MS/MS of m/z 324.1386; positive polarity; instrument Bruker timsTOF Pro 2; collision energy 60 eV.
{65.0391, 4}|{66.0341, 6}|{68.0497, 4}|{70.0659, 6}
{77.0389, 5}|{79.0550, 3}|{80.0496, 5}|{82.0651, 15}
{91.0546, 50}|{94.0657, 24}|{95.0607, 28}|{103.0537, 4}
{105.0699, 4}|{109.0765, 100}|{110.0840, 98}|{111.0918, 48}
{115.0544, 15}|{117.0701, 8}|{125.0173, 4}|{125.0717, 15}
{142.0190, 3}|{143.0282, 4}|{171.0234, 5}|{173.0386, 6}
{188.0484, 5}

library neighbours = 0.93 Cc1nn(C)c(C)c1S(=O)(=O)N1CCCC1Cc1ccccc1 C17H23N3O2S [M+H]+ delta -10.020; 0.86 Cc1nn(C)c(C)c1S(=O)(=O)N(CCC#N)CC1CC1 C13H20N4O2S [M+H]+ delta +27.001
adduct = [M+H]+
formula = C15H21N3O3S
fragments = 117.0701 C9H9+, 115.0544 C9H7+, 111.0918 C6H11N2+, 110.0840 C6H10N2+, 109.0765 C6H9N2+, 95.0607 C5H7N2+, 94.0657 C6H8N+, 91.0546 C7H7+
diagnostic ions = 91.0546 = benzyl/tropylium; 77.0389 = phenyl
smiles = Cc1nn(C)c(C)c1S(=O)(=O)NCC(O)Cc1ccccc1
